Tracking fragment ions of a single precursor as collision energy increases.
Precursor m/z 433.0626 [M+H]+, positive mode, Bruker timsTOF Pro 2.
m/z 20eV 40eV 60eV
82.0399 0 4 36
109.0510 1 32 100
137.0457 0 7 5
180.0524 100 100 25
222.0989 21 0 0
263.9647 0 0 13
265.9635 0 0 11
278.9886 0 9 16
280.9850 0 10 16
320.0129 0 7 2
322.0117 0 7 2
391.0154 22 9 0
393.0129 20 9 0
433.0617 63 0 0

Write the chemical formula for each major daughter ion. 391.0154 C14H12BrN6O3+
What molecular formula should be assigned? C17H17BrN6O3
Structure, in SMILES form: COc1ccc(Br)cc1-c1nnc2n(C(C)C)c3c(=O)[nH]c(=O)n(C)c3n12
